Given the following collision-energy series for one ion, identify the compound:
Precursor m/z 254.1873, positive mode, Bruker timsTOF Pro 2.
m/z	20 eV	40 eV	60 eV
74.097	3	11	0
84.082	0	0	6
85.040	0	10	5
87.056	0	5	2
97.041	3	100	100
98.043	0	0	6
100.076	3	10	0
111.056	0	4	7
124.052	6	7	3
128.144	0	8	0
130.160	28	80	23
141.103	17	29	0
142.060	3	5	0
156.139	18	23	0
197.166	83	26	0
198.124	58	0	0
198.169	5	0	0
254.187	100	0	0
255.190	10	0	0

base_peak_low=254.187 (C13H24N3O2+); base_peak_high=97.041 (C4H5N2O+)
ADDUCT	[M+H]+
FRAGMENTS	198.124 C9H16N3O2+, 156.139 C9H18NO+, 130.160 C8H20N+, 97.041 C4H5N2O+, 74.097 C4H12N+
FORMULA	C13H23N3O2
SMILES	CCCCN(CCCC)C(=O)Cc1nonc1C
